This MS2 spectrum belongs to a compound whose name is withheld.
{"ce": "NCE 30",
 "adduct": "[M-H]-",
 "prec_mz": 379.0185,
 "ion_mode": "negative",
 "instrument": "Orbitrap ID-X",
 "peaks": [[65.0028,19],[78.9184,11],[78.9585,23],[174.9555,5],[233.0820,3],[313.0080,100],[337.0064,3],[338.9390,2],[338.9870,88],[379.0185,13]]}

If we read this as [M-H]-, the neutral should be 379.0185 + 1.0073 = 380.0258 Da.
Allowing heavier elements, C18H13BrN4O fits at -3.9 ppm (RDBE 14).
Fragment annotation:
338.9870 C15H8BrN4O-, loss of C3H4
337.0064 C16H10BrN4-, loss of C2H2O
313.0080 C14H10BrN4-, loss of C4H2O
78.9184 Br-, loss of C18H12N4O; bromide
65.0028 C4HO-, loss of C14H11BrN4
So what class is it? Organoheterocyclic compounds > Diazanaphthalenes > Benzodiazines
The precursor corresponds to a C18H13BrN4O species with structure CC#CC(=O)Nc1ccc2ncnc(Nc3cccc(Br)c3)c2c1.
